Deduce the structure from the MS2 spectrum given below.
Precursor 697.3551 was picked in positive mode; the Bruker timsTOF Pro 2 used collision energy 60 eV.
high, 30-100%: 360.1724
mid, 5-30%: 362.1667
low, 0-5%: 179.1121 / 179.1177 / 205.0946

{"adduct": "[2M+Na]+", "formula": "C17H27N3O2S", "smiles": "CC(C)(CNC(=O)NCCC(=O)NC1CCCC1)c1cccs1"}
